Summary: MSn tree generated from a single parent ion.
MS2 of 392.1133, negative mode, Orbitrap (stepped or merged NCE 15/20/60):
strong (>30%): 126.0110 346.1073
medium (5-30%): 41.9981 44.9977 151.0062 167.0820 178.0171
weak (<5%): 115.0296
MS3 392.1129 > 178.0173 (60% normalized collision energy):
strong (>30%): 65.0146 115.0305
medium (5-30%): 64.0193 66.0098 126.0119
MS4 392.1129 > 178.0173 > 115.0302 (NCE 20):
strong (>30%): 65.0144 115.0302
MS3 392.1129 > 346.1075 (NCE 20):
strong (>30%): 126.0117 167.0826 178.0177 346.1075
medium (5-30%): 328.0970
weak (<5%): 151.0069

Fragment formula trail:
C17H19ClN5O4- -(C9H14N2O4)-> C8H5ClN3-
C17H19ClN5O4- -(CH2O2)-> C16H17ClN5O2-
How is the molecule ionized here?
[M+HCOO]-
Formula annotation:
C16H18ClN5O2
Structure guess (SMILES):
c1(C(=O)NC2(C(N)=O)CCCCC2)cnn(-c2ccc(Cl)cc2)n1
